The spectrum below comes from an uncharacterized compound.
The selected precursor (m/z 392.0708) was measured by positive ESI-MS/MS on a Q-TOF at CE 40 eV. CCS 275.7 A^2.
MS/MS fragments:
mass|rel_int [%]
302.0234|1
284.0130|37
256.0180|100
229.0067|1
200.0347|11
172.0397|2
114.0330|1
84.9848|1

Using [M+H]+, the arithmetic 392.0708 - 1.0073 gives 391.0635 Da for M.
186 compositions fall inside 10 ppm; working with C20H13N3O4S (+2.2 ppm; RDBE 16).
Peak-by-peak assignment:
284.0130 C13H6N3O3S+, loss of C7H8O
256.0180 C12H6N3O2S+, loss of C8H8O2
200.0347 C11H6NO3+, loss of C9H8N2OS
Give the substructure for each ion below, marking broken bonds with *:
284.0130 *C1c2c(oc3ccccc3c2=O)C(=O)N1c1nncs1
200.0347 *C1c2c(oc3ccccc3c2=O)C(=O)N1*
Identified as COc1ccc(C2c3c(oc4ccccc4c3=O)C(=O)N2c2nncs2)cc1 (molecular formula C20H13N3O4S).
